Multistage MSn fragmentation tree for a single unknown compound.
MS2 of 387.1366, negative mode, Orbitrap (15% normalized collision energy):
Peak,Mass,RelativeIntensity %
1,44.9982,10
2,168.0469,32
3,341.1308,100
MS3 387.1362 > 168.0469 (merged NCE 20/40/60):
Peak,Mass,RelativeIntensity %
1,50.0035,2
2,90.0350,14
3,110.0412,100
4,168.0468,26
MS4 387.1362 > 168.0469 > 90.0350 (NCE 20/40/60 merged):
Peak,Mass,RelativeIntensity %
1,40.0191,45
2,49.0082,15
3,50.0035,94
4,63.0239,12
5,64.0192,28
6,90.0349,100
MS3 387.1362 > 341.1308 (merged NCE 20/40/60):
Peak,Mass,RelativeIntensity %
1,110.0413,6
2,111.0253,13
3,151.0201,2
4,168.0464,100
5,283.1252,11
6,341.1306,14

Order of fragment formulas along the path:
C20H20FN2O5- -(C12H13NO3)-> C8H7FNO2- -(C2H3FO2)-> C6H4N-
C20H20FN2O5- -(CH2O2)-> C19H18FN2O3-
1. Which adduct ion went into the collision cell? [M+HCOO]-
2. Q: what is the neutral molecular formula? C19H19FN2O3
3. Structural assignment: C(Oc1ccc(F)cc1)C(=O)NC1CCC(=O)NC1c1ccccc1
